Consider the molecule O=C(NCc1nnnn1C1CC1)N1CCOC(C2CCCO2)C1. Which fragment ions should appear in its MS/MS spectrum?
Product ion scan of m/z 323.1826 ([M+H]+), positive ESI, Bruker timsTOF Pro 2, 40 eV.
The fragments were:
74.061;252
83.024;245
85.065;512
97.065;475
114.056;581
123.056;444
158.119;999
166.073;694
CCS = 169.8
